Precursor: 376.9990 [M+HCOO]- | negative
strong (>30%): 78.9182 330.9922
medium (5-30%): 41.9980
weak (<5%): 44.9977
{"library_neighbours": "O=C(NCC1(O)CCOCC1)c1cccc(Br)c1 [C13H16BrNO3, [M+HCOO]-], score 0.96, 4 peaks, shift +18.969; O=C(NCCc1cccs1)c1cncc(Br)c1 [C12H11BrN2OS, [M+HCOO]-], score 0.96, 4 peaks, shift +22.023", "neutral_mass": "332.0008", "formula": "C11H13BrN2O5", "precursor_ion": "C12H14BrN2O7-", "diagnostic_ions": "41.9980 = cyanate", "rdbe": "6", "smiles": "O=c1[nH]c(=O)n(C2CC(O)C(CO)O2)cc1C=CBr", "name": "Brivudine", "instrument": "Orbitrap ID-X", "collision_energy": "NCE 15/20/60 merged"}
